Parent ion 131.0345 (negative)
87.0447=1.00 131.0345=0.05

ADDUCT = [M-H]-
NEUTRAL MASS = 132.0423
FORMULA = C5H8O4
CLASS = Organic acids and derivatives > Carboxylic acids and derivatives > Dicarboxylic acids and derivatives
SMILES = CC(C)(C(=O)O)C(=O)O
NAME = Dimethylmalonic acid
INSTRUMENT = Orbitrap ID-X
COLLISION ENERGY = 20% (normalized)
